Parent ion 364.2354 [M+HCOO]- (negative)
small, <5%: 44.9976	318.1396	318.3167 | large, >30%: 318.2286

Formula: C17H29N5O
Fragments: 318.2286 C17H28N5O-
Smiles: N(NC(=O)c1cc(C(C)(C)C)[nH]n1)=C1CC(C)(C)NC(C)(C)C1
Name: 3-tert-butyl-N'-(2,2,6,6-tetramethyl-4-piperidinylidene)-1H-pyrazole-5-carbohydrazide
Instrument: Orbitrap ID-X
Collision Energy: NCE 15%
